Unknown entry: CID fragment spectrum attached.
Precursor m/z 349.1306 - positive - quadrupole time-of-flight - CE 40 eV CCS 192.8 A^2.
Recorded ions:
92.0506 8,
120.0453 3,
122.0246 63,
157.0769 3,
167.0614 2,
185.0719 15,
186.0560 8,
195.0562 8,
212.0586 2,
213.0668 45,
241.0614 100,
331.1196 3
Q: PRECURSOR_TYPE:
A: [M+H]+
Q: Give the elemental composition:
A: C19H16N4O3
Q: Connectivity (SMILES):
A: O=C(NCc1ccccn1)c1cccc(NC(=O)c2ccc(O)nc2)c1
